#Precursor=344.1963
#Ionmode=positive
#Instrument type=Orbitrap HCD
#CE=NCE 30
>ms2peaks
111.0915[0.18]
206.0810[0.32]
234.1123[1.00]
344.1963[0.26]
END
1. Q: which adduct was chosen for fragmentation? [M+H]+
2. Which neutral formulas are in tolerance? C16H29ClF3NO (+0.1 ppm), C11H29N5O5S (+0.2 ppm), C14H26ClN7O (+0.8 ppm), C13H26N7O2P (+1.4 ppm), C19H25N3O3 (-1.7 ppm); 20 CHNOPSFCl formulas within 5 ppm
3. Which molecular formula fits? C19H25N3O3
4. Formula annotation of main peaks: 234.1123 C13H16NO3+, 206.0810 C11H12NO3+, 111.0915 C6H11N2+
5. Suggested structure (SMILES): CCOC(=O)C1=C(C)NC2=C(C(=O)CCC2)C1c1cnn(CC)c1C
